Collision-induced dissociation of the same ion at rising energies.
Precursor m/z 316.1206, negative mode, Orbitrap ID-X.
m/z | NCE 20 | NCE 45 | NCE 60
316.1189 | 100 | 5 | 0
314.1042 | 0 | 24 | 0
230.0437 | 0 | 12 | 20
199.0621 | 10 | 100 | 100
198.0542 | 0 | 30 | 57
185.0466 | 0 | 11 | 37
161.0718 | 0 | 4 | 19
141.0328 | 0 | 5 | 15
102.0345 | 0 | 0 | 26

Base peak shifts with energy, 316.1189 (C18H14N5O-) first, then 199.0621 (C10H7N4O-) at the top of the ramp.
Adduct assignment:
[M-H]-
Which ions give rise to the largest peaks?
199.0621 C10H7N4O-; 198.0542 C10H6N4O-; 185.0466 C9H5N4O-; 141.0328 C8H3N3-; 102.0345 C7H4N-
Molecular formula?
C18H15N5O
Compound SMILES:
O=C1NNc2nc(CN3Cc4ccccc4C3)nc3cccc1c23
